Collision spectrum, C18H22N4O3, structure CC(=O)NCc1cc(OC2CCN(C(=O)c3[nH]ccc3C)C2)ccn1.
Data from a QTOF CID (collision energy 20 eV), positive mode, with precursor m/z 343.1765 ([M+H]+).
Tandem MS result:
strong (>30%): 167.082 177.103 236.140 343.177
medium (5-30%): 108.045 149.071
weak (<5%): 96.045 125.071
Ion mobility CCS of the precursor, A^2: 185.8
